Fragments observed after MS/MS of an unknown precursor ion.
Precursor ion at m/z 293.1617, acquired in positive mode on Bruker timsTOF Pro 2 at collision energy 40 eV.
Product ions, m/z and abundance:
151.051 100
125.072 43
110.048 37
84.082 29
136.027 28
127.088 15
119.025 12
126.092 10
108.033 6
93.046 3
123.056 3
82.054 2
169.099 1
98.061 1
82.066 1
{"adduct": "[M+H]+", "formula": "C14H20N4O3", "smiles": "COc1ccc(NC(=O)NC2CCN(C(C)=O)CC2)cn1", "name": "1-(1-acetylpiperidin-4-yl)-3-(6-methoxypyridin-3-yl)urea"}
